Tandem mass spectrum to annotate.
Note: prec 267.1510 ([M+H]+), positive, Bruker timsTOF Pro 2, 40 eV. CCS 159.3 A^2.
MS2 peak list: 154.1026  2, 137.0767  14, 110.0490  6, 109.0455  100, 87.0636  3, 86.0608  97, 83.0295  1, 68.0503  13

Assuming [M+H]+, subtracting the adduct gives 267.1510 - 1.0073 = 266.1437 Da for the neutral.
formula_candidates=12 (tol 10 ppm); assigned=C14H19FN2O2; error=+2.5 ppm; rdbe=6
Fragment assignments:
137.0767 C9H10F+, loss of C5H10N2O2
109.0455 C7H6F+, loss of C7H14N2O2; fluorobenzyl
86.0608 C4H8NO+, loss of C10H12FNO
68.0503 C4H6N+, loss of C10H14FNO2
Verdict: N-[1-(2-fluorophenyl)propan-2-yl]-4-hydroxypyrrolidine-2-carboxamide, formula C14H19FN2O2, SMILES CC(Cc1ccccc1F)NC(=O)C1CC(O)CN1.
